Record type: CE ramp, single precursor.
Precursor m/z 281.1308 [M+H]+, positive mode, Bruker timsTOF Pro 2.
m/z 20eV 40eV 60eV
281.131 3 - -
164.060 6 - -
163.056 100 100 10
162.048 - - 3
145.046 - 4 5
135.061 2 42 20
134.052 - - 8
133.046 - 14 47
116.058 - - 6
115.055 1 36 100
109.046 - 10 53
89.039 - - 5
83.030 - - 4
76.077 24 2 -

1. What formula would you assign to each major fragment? 163.056 C10H8FO+; 135.061 C9H8F+; 133.046 C9H6F+; 109.046 C7H6F+; 76.077 C3H10NO+
2. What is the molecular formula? C14H17FN2O3
3. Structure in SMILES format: CC(O)CNC(=O)NC(C)c1cc2cccc(F)c2o1
